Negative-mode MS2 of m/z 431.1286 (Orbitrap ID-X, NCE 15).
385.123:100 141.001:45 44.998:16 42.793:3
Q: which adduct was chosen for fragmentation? [M+HCOO]-
Which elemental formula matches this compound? C20H22N2O4S
Structure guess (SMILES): CN(C)C(=O)c1cccc(C(=O)NC2CC(S(=O)(=O)c3ccccc3)C2)c1
